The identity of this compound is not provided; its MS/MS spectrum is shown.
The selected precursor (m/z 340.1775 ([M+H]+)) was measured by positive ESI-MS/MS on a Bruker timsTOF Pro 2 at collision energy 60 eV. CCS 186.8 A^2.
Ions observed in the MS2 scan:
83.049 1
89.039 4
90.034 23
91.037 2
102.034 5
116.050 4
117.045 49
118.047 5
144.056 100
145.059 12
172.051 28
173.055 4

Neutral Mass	339.1695
Precursor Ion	C18H22N5O2+
Fragments	172.051 C9H6N3O+, 144.056 C8H6N3+, 117.045 C7H5N2+, 116.050 C8H6N+, 102.034 C7H4N+, 90.034 C6H4N+, 89.039 C7H5+
Formula	C18H21N5O2
Rdbe	11
Groups	amide; benzene ring; pyrrolidine
Smiles	c1cc(-c2ncn[nH]2)ccc1C(=O)N1CCC(NC(=O)C2CC2C)C1
